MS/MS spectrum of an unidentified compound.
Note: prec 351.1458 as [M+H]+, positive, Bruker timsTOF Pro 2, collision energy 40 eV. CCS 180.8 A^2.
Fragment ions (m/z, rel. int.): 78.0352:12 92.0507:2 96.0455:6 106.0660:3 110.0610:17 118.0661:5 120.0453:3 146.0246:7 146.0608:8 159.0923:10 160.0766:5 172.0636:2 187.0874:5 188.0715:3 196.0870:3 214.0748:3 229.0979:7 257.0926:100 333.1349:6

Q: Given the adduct [M+H]+, what is the neutral mass? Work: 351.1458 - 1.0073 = 350.1385 Da.
Candidates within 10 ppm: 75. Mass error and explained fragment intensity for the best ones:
C12H18N10OS -0.2 ppm, 100%
C16H19FN4O4 -1.5 ppm, 100%
C19H18N4O3 +1.8 ppm, 100%
Rather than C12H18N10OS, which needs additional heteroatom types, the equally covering C19H18N4O3 is selected (+1.8 ppm, RDBE 13).
Fragment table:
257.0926 C14H13N2O3+, loss of C5H6N2
229.0979 C13H13N2O2+, loss of C6H6N2O
146.0608 C9H8NO+, loss of C10H11N3O2
146.0246 C8H4NO2+, loss of C11H15N3O
110.0610 C6H8NO+, loss of C13H11N3O2
96.0455 C5H6NO+, loss of C14H13N3O2
78.0352 C5H4N+, loss of C14H15N3O3
Parts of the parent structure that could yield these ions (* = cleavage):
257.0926 *C(=O)c1cccc(NC(=O)Cc2c(C)noc2C)c1
229.0979 *c1cccc(NC(=O)Cc2c(C)noc2C)c1
146.0246 *C(=O)Nc1cccc(C(*)=O)c1
110.0610 *Cc1c(C)noc1C
Spectrum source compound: Cc1noc(C)c1CC(=O)Nc1cccc(C(=O)Nc2ccccn2)c1, C19H18N4O3.
